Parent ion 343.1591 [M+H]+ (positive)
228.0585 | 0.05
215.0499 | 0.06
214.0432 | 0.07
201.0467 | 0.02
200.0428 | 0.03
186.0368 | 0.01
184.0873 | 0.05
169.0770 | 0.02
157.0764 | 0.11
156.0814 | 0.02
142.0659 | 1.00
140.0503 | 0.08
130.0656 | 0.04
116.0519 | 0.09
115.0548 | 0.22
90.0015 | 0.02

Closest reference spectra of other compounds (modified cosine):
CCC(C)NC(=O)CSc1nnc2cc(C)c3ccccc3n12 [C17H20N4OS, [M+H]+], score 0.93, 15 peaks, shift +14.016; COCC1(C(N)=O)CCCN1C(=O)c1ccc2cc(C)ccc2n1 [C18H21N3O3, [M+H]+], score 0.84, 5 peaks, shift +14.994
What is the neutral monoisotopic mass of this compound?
342.1514
Neutral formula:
C18H22N4OS
Exercise: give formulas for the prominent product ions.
228.0585 C12H10N3S+; 214.0432 C11H8N3S+; 184.0873 C11H10N3+; 116.0519 C5H10NS+
Index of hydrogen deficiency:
10
Detected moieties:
amide; thioether; benzene ring; pyridine
Putative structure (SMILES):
CCC(CC)NC(=O)CSc1nnc2cc(C)c3ccccc3n12
Known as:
2-({5-methyl-[1,2,4]triazolo[4,3-a]quinolin-1-yl}sulfanyl)-N-(pentan-3-yl)acetamide
MS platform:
Bruker timsTOF Pro 2
Which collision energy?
60 eV
Collision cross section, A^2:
185.3
